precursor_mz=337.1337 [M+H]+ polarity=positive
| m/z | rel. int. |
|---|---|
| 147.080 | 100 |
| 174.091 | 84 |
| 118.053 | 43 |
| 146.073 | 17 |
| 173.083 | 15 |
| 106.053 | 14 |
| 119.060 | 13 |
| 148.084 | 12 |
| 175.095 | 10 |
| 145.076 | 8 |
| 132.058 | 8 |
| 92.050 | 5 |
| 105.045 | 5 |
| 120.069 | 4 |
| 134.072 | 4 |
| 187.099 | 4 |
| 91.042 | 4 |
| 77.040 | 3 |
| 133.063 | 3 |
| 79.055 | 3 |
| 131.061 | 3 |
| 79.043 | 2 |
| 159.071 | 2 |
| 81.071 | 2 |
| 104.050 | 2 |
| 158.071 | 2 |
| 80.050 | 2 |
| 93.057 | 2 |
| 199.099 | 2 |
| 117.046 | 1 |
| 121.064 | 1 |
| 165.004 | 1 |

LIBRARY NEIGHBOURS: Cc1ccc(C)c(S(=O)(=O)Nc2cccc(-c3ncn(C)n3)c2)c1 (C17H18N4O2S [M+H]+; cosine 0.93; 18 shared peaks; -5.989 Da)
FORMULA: C15H20N4O3S
GROUPS: aniline nitrogen; sulfonamide; benzene ring
SMILES: Cn1cnc(-c2cccc(NS(=O)(=O)CC3CCCCO3)c2)n1
INSTRUMENT: Bruker timsTOF Pro 2
COLLISION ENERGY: 60 eV
CCS: 185.0
